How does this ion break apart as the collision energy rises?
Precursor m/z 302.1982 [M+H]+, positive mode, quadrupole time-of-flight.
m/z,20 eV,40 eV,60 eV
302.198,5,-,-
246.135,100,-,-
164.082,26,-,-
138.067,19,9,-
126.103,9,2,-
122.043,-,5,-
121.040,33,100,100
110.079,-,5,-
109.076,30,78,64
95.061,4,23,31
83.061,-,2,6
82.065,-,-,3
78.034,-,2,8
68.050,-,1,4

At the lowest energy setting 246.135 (C12H16N5O+) is the base peak; at the highest, 121.040 (C6H5N2O+) is.
1. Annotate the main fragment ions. 246.135 C12H16N5O+; 164.082 C8H10N3O+; 138.067 C6H8N3O+; 121.040 C6H5N2O+; 109.076 C6H9N2+; 95.061 C5H7N2+
2. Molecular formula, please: C16H23N5O
3. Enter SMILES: Cc1nn(C(C)(C)C)cc1C(C)NC(=O)Nc1cccnc1
